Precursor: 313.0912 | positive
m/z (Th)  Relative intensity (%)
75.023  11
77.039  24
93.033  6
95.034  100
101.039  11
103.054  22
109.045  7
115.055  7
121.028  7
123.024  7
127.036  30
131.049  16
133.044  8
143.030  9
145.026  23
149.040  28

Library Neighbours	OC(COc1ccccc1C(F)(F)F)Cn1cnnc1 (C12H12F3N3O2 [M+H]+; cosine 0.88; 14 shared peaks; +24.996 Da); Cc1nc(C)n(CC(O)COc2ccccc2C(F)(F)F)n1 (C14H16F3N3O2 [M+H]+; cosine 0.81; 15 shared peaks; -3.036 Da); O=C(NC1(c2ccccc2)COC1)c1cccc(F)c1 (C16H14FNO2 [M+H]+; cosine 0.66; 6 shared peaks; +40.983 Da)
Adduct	[M+H]+
Neutral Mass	312.0834
Candidate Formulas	C13H11F3N4O2 (+1.6 ppm), C13H14F2N4OS (-5.5 ppm), C12H13FN4O5 (-9.9 ppm); 61 CHNOPSFCl formulas within 10 ppm
Formula	C13H11F3N4O2
Fragments	127.036 C7H5F2+, 95.034 C3H3N4+, 77.039 C6H5+
Smiles	N#Cc1ncn(CC(O)COc2ccccc2C(F)(F)F)n1
Name	1-{2-hydroxy-3-[2-(trifluoromethyl)phenoxy]propyl}-1H-1,2,4-triazole-3-carbonitrile
Instrument	Bruker timsTOF Pro 2
Collision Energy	60 eV
Ccs	163.5
